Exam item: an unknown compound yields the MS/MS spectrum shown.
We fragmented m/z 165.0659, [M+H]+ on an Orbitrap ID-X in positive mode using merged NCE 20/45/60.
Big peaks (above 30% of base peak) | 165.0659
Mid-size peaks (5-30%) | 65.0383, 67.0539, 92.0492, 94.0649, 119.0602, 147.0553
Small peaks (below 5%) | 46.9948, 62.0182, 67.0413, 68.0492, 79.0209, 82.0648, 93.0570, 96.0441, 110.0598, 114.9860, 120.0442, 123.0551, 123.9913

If [M+H]+ is correct, the neutral compound is 165.0659 - 1.0073 = 164.0586 Da.
Note: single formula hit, C8H8N2O2, err +0.3 ppm, RDBE 6 (window 5 ppm).
Annotated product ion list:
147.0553 C8H7N2O+, loss of water (H2O)
123.0551 C6H7N2O+, loss of C2H2O
119.0602 C7H7N2+, loss of formic acid (or H2O + CO) (CH2O2)
Substructures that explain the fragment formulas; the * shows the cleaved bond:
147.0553 *C(=O)c1cncnc1C1CC1
119.0602 *c1cncnc1C1CC1
Identified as O=C(O)c1cncnc1C1CC1 (molecular formula C8H8N2O2).
Remember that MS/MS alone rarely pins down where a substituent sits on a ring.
